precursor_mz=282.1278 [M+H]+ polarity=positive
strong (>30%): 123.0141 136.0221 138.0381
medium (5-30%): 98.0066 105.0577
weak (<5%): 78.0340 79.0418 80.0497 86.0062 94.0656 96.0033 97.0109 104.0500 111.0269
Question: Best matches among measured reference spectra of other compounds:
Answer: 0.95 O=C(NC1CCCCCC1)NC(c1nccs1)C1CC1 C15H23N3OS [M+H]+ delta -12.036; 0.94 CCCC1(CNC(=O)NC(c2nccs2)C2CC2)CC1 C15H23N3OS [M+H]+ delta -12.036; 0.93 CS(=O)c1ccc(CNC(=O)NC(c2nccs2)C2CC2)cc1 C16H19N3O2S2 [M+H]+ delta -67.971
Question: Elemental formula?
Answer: C13H19N3O2S
Question: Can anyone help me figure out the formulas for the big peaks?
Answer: 138.0381 C7H8NS+, 136.0221 C7H6NS+, 123.0141 C6H5NS+
Question: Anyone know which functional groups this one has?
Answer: alcohol; urea; thiazole
Question: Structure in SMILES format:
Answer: O=C(NCC1(CO)CC1)NC(c1nccs1)C1CC1
Question: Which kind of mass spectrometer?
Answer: Bruker timsTOF Pro 2
Question: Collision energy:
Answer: 60 eV
Question: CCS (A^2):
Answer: 164.5
